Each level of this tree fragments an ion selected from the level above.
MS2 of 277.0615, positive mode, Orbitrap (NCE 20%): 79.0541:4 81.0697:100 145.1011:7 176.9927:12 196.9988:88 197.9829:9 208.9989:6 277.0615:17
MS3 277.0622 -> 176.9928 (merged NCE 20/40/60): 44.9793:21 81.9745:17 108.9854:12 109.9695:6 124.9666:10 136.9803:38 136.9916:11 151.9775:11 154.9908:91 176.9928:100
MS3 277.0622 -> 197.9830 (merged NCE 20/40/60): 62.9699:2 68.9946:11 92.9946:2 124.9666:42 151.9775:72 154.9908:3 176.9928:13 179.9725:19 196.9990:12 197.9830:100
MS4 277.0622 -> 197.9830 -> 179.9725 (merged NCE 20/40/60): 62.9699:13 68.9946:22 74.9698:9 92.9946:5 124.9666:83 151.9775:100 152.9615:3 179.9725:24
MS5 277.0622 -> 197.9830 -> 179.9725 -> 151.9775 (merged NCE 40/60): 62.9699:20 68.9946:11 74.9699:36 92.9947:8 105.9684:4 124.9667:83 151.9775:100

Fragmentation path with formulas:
C11H12F3N2OS+ -(C6H9F)-> C5H3F2N2OS+
1. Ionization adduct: [M+H-H2O]+
2. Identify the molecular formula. C11H13F3N2O2S
3. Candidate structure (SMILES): O=C(NCC1(O)CCCC1)c1ncsc1C(F)(F)F
4. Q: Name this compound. N-[(1-hydroxycyclopentyl)methyl]-5-(trifluoromethyl)-1,3-thiazole-4-carboxamide
